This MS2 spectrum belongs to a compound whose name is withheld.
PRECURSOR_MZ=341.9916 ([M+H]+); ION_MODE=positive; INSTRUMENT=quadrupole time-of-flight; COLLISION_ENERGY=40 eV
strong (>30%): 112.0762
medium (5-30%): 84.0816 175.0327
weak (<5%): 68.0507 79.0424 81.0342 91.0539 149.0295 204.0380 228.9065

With [M+H]+ as the ion type, we get M = 341.9916 - 1.0073 = 340.9843.
The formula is C12H12BrN3O2S (+2.8 ppm, RDBE 8).
Product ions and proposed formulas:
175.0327 C9H7N2S+, loss of C3H6BrNO2
112.0762 C6H10NO+, loss of C6H3BrN2OS
84.0816 C5H10N+, loss of C7H3BrN2O2S
Putative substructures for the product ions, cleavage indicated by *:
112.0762 *C1(C(=O)NC)CCC1
Solution: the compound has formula C12H12BrN3O2S and SMILES CNC(=O)C1(c2nc(-c3cc(Br)cs3)no2)CCC1.
